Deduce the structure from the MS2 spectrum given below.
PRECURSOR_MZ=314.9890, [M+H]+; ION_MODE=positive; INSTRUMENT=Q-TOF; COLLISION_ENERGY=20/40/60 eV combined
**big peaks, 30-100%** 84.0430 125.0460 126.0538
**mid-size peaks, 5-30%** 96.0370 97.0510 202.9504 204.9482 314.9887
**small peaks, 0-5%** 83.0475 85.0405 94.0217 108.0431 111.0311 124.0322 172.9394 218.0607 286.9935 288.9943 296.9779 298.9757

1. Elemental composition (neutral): C10H8BrFN4O2
2. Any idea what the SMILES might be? O=C(COc1ccc(Br)cc1F)Nc1nnc[nH]1
